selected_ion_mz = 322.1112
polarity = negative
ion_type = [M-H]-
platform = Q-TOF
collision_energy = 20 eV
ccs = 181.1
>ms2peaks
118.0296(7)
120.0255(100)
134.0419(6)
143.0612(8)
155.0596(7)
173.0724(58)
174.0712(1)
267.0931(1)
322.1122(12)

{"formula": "C17H14FN5O", "smiles": "N#Cc1ccc(F)cc1CNc1ccc(-n2cc(CO)nn2)cc1"}
